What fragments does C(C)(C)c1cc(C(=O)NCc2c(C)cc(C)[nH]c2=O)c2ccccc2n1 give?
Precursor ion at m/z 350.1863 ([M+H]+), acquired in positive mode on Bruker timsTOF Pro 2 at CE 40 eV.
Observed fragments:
ABUNDANT: 136.077	215.119. LESS ABUNDANT: 108.082	200.095. LOW ABUNDANCE: 93.058	124.077	151.087	170.097	171.105	172.113	199.088	227.118.
Collision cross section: 191.4
